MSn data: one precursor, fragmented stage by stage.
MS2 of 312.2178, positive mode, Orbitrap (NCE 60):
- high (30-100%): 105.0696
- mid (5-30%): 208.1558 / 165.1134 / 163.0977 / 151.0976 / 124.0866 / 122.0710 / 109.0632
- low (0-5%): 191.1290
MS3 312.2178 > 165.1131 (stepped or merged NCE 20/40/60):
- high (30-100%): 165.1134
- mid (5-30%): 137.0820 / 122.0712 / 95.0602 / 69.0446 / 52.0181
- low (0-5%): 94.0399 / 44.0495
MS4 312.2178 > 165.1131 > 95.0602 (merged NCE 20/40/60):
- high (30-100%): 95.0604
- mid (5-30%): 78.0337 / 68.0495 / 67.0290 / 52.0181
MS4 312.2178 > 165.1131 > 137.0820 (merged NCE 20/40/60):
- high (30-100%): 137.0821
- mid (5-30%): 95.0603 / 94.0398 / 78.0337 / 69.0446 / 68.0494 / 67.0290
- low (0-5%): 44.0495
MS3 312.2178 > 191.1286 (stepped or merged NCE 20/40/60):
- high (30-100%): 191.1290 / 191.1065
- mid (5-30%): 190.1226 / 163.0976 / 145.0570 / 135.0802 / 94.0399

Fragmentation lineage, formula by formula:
C18H26N5+ -(C10H13N)-> C8H13N4+ -(C2H4)-> C6H9N4+
C18H26N5+ -(C8H11N)-> C10H15N4+
Which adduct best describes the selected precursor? [M+H]+
MolecularFormula: C18H25N5
Annotation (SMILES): CC(c1ccccc1)N1CCN(c2ccc(N(C)C)nn2)CC1
